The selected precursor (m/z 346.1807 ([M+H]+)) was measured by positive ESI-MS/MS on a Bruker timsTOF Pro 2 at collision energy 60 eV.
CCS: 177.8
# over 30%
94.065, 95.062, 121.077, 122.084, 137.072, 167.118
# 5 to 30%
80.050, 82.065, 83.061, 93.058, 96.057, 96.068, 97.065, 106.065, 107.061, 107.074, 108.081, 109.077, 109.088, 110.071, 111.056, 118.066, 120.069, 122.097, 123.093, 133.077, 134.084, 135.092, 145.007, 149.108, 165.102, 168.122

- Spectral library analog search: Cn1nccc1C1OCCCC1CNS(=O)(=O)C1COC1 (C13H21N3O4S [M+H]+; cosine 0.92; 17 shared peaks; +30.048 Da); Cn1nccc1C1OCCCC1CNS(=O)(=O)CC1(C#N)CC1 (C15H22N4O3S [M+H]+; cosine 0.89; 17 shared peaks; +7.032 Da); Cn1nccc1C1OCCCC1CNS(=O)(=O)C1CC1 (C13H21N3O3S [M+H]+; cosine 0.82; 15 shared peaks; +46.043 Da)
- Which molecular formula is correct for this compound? C15H27N3O4S
- What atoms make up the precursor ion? C15H28N3O4S+
- Compound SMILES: C1CCC(CNS(=O)(=O)CC(C)(C)OC)C(c2ccnn2C)O1
- Best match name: 2-methoxy-2-methyl-N-{[(2R,3S)-2-(1-methyl-1H-pyrazol-5-yl)oxan-3-yl]methyl}propane-1-sulfonamide
